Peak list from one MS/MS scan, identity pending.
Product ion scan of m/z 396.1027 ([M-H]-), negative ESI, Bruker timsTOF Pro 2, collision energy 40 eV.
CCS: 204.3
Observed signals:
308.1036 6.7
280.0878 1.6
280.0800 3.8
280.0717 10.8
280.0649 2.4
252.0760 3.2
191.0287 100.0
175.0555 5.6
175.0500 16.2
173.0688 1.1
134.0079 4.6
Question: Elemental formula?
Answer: C20H19N3O4S
Question: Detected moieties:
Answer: amide, thioether, benzene ring, pyrimidine
Question: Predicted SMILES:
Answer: N(C(=O)C(C)Sc1nc2ccccc2c(=O)n1C)c1ccc2c(c1)OCCO2
